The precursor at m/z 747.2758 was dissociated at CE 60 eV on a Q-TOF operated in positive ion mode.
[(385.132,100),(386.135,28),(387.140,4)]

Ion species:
[2M+Na]+
So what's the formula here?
C22H19FN2O2
Fragment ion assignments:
385.132 C22H19FN2NaO2+
